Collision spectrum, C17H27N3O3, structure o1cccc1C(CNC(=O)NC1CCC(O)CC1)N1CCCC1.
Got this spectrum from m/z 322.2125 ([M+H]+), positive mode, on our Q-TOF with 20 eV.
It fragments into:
322.213 , 46.3 "C17H28N3O3+"
251.140 , 100.0 "C13H19N2O3+"
207.113 , 4.6 "C11H15N2O2+"
181.134 , 5.3 "C10H17N2O+"
153.067 , 9.3 "C7H9N2O2+"
110.061 , 40.0 "C6H8NO+"
